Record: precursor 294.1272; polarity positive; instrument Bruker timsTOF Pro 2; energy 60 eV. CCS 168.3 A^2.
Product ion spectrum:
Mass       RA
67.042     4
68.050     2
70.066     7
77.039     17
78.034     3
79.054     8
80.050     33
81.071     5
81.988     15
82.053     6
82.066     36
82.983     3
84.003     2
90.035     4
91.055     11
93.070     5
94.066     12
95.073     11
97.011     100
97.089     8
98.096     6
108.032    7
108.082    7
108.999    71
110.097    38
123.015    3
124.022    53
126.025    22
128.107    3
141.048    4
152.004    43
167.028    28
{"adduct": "[M+H]+", "formula": "C14H19N3O2S", "smiles": "CSc1ccc(NC(=O)N2CCCC3CC32CO)nc1"}
